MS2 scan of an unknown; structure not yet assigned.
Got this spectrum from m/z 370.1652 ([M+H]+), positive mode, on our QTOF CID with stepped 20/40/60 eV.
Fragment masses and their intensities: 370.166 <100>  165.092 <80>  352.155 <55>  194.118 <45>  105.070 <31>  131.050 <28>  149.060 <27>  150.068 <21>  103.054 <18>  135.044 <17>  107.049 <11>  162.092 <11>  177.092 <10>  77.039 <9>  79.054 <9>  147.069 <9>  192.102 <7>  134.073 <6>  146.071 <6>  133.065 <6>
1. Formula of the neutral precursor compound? C21H23NO5
2. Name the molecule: 4-[3-(6,7-dimethoxy-1,2,3,4-tetrahydroisoquinolin-2-yl)-3-oxopropyl]benzoic acid
3. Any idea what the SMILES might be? COc1cc2c(cc1OC)CN(C(=O)CCc1ccc(C(=O)O)cc1)CC2
